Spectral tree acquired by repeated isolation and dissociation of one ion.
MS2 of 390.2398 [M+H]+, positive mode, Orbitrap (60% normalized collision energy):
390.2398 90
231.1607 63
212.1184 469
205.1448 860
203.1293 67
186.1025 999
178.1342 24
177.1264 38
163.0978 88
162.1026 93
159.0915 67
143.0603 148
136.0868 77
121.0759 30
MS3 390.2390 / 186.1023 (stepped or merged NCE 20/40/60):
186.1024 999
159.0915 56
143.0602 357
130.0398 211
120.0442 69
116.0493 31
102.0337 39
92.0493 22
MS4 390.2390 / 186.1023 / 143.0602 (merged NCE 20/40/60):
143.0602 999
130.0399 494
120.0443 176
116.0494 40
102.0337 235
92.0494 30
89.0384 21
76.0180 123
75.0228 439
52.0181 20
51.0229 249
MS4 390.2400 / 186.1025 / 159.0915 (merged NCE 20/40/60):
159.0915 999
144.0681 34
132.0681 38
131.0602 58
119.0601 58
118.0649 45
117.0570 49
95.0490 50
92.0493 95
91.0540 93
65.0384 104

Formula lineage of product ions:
C22H28N7+, minus C11H16N4 gives C11H12N3+, minus C2H5N gives C9H7N2+
C22H28N7+, minus C11H16N4 gives C11H12N3+, minus CHN gives C10H11N2+
- Molecular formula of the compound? C22H27N7
- Top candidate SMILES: Cc1cc(N2CCN(c3nc4ccccc4nc3C)CC2)nc(N2CCCC2)n1
- Compound: 2-methyl-3-{4-[6-methyl-2-(pyrrolidin-1-yl)pyrimidin-4-yl]piperazin-1-yl}quinoxaline
